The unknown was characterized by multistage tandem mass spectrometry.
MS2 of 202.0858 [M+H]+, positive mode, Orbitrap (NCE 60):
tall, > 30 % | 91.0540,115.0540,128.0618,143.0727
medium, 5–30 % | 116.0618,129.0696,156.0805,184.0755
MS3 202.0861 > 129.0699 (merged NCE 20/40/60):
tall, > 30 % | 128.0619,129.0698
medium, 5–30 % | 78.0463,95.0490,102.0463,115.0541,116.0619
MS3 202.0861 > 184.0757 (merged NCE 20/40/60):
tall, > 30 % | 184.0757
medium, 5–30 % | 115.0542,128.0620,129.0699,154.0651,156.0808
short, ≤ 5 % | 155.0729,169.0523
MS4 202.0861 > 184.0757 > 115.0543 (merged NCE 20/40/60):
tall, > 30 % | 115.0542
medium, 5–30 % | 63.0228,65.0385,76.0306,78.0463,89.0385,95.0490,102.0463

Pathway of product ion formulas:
C12H12NO2+ -(H2O)-> C12H10NO+
What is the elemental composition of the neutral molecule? C12H11NO2. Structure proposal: Cn1ccc(C(=O)O)c1-c1ccccc1.
